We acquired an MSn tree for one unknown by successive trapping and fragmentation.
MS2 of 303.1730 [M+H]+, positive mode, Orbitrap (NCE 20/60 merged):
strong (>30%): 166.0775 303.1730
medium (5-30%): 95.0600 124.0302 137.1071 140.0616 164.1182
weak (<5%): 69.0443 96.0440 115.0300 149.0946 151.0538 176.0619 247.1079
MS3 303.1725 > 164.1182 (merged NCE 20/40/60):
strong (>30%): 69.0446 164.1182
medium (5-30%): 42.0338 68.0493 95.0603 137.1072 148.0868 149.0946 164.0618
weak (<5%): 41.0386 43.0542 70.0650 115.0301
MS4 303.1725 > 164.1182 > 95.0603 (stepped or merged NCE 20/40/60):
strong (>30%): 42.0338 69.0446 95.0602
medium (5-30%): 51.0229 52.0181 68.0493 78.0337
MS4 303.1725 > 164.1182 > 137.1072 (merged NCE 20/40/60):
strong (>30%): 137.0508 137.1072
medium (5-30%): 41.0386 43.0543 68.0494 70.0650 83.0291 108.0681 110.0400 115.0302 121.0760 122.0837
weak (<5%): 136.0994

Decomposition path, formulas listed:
C15H20FN6+ -(C6H6FN3)-> C9H14N3+ -(CHN)-> C8H13N2+
{"formula": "C15H19FN6", "smiles": "Fc1cnc(N2CCN(c3ccnc(C(C)C)n3)CC2)nc1"}
